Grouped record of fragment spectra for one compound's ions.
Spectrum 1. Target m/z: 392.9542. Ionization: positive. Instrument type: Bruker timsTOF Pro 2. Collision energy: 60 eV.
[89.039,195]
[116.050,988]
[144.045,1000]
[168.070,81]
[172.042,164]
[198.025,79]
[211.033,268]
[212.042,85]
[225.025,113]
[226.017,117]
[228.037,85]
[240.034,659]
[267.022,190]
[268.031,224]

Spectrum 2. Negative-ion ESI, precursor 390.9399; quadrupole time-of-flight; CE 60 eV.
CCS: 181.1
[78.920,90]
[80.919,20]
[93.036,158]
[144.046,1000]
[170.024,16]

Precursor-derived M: 391.9469 from 392.9542 as [M+H]+, 391.9472 from 390.9399 as [M-H]-.
Q: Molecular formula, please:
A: C15H9BrN2O4S
Q: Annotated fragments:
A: from the [M-H]- precursor, 93.036 C6H5O-; 78.920 Br-
Q: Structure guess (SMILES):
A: c1(C=Cc2ccc(O)c(C(=O)O)c2)nc2sc(Br)cc2c(=O)[nH]1
